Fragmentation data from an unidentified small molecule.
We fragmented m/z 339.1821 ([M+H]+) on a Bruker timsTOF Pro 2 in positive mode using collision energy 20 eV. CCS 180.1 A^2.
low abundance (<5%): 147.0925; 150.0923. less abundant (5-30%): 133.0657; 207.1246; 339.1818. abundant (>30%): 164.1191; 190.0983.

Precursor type [M+H]+; M(neutral) = 339.1821 - 1.0073 = 338.1748 Da.
Of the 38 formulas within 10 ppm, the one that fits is C19H22N4O2 (+1.6 ppm, RDBE 11).
My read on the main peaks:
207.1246 C10H15N4O+, loss of C9H8O
190.0983 C10H12N3O+, loss of C9H11NO
164.1191 C9H14N3+, loss of C10H9NO2
133.0657 C9H9O+, loss of C10H14N4O
Cleavage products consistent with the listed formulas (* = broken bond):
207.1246 *NC(=O)NC1CCN(c2ccccn2)C1
190.0983 *C(=O)NC1CCN(c2ccccn2)C1
164.1191 *NC1CCN(c2ccccn2)C1
133.0657 *C1c2ccccc2CC1O
We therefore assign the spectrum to N(C(=O)NC1c2ccccc2CC1O)C1CCN(c2ccccn2)C1, a compound of formula C19H22N4O2.
